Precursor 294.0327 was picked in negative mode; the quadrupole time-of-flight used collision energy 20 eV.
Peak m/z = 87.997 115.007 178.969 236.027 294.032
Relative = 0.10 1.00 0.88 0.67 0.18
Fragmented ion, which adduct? [M-H]-. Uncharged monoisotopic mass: 295.0394. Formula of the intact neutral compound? C9H14ClN3O4S. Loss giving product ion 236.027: C2H2O2. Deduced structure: S(=O)(=O)(c1c(Cl)cnn1C)N(CC(=O)O)C(C)C. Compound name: 2-[N-(propan-2-yl)-4-chloro-1-methyl-1H-pyrazole-5-sulfonamido]acetic acid.
